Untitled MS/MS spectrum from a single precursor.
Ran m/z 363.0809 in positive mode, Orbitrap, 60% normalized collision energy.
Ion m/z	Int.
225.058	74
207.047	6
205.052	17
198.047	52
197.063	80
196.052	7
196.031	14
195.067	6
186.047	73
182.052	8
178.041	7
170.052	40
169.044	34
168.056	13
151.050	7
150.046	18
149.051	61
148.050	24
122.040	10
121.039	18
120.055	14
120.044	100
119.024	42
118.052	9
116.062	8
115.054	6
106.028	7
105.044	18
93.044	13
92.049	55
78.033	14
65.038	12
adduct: [M+H]+
formula: C17H13ClF2N4O
smiles: FC(F)c1nnc2ccc(C(=O)N3CCC3c3ccc(Cl)cc3)cn12
